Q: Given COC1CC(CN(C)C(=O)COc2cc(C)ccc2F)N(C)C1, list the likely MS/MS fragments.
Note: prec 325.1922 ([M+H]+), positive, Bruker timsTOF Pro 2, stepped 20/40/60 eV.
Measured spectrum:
S (30-100%) at m/z 128.107 325.193.
M (5-30%) at m/z 82.066 94.066 96.081 114.092.
W (0-5%) at m/z 80.050 81.058 109.045 139.056 199.144 293.167.
